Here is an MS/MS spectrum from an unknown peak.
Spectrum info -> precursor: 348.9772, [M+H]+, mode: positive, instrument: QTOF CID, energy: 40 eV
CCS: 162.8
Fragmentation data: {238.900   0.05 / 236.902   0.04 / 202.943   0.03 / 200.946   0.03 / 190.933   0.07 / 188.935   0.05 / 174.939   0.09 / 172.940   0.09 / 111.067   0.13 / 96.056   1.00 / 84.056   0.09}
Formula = C10H10BrFN4O2S
Smiles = Cn1ncnc1CNS(=O)(=O)c1c(F)cccc1Br
